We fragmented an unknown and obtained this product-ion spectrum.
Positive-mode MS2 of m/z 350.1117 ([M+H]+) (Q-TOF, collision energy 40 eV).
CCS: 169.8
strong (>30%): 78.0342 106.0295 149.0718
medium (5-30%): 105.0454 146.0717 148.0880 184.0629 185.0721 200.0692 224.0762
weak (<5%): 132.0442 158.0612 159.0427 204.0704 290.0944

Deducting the [M+H]+ adduct from the precursor gives 350.1117 - 1.0073 = 349.1044 Da.
formula_candidates=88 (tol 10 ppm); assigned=C17H14F3N3O2; error=+1.8 ppm; rdbe=11
Breaking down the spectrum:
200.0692 C10H9F3N+, loss of C7H6N2O2
184.0629 C11H8N2O+, loss of C6H7F3NO
159.0427 C8H6F3+, loss of C9H9N3O2
146.0717 C8H8N3+, loss of C9H7F3O2
78.0342 C5H4N+, loss of C12H11F3N2O2
Fragments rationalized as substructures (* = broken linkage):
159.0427 *C(*)c1ccccc1C(F)(F)F
78.0342 *c1ccccn1
Structure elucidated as O=C1NCCN(C(=O)c2ccccn2)C1c1ccccc1C(F)(F)F; its formula is C17H14F3N3O2.
